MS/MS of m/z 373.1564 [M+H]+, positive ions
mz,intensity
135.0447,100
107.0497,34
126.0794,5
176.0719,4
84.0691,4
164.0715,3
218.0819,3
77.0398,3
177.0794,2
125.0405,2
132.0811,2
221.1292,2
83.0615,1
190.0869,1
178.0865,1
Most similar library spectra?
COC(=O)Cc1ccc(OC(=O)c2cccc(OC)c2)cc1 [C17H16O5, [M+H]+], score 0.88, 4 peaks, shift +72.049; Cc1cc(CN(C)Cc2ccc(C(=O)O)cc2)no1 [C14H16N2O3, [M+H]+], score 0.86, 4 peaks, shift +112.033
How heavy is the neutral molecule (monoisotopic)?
372.1485
Candidate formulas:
C20H21FN2O4 (+1.6 ppm), C18H23F3N2OS (+2.2 ppm), C13H30ClN4O2PS (-6.6 ppm), C10H25FN8O2S2 (-9.3 ppm); 97 CHNOPSFCl formulas within 10 ppm
Molecular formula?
C20H21FN2O4
Name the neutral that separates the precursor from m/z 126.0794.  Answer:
C14H12FO3
Which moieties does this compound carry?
carboxylic acid, amide, tertiary amine, benzene ring, piperazine, aryl fluoride
SMILES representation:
O=C(O)c1ccc(CN2CCN(C(=O)COc3ccc(F)cc3)CC2)cc1
Best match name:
4-({4-[2-(4-fluorophenoxy)acetyl]piperazin-1-yl}methyl)benzoic acid
MS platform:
Bruker timsTOF Pro 2
Which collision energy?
40 eV
Collision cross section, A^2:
189.6
